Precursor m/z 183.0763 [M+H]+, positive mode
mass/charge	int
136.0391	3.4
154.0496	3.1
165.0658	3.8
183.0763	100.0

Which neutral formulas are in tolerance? C6H12F2N2S (+0.5 ppm), C8H10N2O3 (-0.7 ppm). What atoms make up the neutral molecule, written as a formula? C8H10N2O3. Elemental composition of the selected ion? C8H11N2O3+. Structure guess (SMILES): Cc1nn(C)c(=O)c(C(=O)O)c1C. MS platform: Orbitrap ID-X. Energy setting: 20% (normalized).
